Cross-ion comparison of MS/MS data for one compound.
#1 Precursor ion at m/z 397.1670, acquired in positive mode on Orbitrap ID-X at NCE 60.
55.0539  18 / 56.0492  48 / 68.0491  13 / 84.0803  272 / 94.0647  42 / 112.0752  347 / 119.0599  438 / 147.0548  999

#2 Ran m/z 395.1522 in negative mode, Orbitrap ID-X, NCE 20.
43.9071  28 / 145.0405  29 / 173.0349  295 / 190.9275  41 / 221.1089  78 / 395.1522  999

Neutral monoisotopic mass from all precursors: 396.1597 from 397.1670 as [M+H]+, 396.1595 from 395.1522 as [M-H]-.
Q: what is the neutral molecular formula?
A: C21H21FN4O3
Q: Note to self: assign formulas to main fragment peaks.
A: from the [M-H]- precursor, 173.0349 C9H5N2O2-
Q: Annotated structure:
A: O=C(Nc1cccc(F)c1)C1CCN(C(=O)Cn2c(=O)[nH]c3ccccc32)CC1
